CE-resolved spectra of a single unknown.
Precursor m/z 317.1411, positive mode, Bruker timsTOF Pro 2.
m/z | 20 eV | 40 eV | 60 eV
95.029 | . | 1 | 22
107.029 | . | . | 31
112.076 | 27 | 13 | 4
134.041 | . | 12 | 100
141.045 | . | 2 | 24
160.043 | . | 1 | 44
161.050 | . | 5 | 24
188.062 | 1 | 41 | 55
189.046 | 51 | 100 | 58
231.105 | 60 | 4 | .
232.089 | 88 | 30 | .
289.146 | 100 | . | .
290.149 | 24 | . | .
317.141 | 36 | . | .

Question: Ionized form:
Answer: [M+H]+
Question: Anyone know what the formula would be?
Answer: C16H17FN4O2
Question: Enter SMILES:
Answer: CC1(C)C(=O)NCCN1C(=O)c1ccn(-c2ccc(F)cc2)n1
